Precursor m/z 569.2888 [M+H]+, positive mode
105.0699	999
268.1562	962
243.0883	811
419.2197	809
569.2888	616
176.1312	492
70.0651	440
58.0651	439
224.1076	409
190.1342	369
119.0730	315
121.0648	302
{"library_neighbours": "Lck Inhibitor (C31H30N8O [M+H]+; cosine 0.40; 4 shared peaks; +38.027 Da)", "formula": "C32H36N6O4", "fragments": "268.1562 C15H18N5+, 243.0883 C12H11N4O2+, 105.0699 C8H9+", "groups": "methoxy, tertiary amine, aniline nitrogen, carbamate, benzene ring, piperazine, pyrimidine", "name": "WH-4-023", "smiles": "COc1ccc(N(C(=O)Oc2c(C)cccc2C)c2ccnc(Nc3ccc(N4CCN(C)CC4)cc3)n2)c(OC)c1", "instrument": "Orbitrap ID-X", "collision_energy": "stepped or merged NCE 20/45/60"}
